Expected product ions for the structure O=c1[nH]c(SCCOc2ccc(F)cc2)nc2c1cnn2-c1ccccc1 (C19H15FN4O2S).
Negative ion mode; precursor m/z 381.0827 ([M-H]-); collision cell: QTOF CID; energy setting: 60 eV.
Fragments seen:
| m/z | rel. int. |
|---|---|
| 91.0183 | 99 |
| 111.0252 | 999 |
| 141.0458 | 74 |
| 143.0616 | 20 |
| 168.0556 | 27 |
| 243.0347 | 50 |
